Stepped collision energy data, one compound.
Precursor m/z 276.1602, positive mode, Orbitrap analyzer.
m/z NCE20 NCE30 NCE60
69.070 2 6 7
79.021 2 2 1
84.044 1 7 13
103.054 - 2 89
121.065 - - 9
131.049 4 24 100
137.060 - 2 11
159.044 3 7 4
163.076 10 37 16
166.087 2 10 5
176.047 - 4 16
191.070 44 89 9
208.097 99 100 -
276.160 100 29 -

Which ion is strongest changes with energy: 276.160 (C16H22NO3+) at the low end, 131.049 (C9H7O+) at the high end.
How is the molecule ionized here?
[M+H]+
Annotate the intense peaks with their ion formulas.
208.097 C11H14NO3+, 191.070 C11H11O3+, 176.047 C10H8O3+, 163.076 C10H11O2+, 137.060 C8H9O2+, 131.049 C9H7O+, 103.054 C8H7+, 84.044 C4H6NO+
Determine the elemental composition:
C16H21NO3
Superclass/class:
Phenylpyrrolidines
In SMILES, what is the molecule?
COc1ccc(C2CNC(=O)C2)cc1OC1CCCC1
Which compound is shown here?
Rolipram
